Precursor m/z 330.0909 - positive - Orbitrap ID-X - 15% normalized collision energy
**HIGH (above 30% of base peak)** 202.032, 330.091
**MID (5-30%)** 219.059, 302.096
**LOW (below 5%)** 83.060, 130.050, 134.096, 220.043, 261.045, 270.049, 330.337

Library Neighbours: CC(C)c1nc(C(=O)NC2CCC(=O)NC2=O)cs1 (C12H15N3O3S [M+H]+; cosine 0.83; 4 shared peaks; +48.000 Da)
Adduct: [M+H]+
Neutral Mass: 329.0834
Formula: C16H15N3O3S
Precursor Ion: C16H16N3O3S+
Fragments: 302.096 C15H16N3O2S+, 219.059 C11H11N2OS+, 202.032 C11H8NOS+, 83.060 C4H7N2+
Neutral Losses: CO (carbon monoxide) to 302.096
Smiles: Cc1csc(-c2cccc(C(=O)NC3CCC(=O)NC3=O)c2)n1
